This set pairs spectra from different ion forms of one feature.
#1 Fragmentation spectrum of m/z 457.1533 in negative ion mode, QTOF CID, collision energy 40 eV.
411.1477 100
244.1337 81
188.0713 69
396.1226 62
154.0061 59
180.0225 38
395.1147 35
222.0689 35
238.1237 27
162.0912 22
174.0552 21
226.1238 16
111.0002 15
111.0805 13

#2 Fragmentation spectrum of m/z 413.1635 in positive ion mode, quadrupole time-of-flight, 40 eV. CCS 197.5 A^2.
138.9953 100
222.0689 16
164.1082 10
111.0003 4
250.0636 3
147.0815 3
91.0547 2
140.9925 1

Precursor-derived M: 412.1551 from 457.1533 as [M+HCOO]-, 412.1562 from 413.1635 as [M+H]+.
FORMULA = C23H25ClN2O3
FRAGMENTS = from the [M+H]+ precursor, 250.0636 C13H13ClNO2+; 222.0689 C12H13ClNO+; 164.1082 C10H14NO+; 138.9953 C7H4ClO+; 111.0003 C6H4Cl+
SMILES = COc1cccc(C2(NC(=O)C3CCCN(C(=O)c4ccc(Cl)cc4)C3)CC2)c1
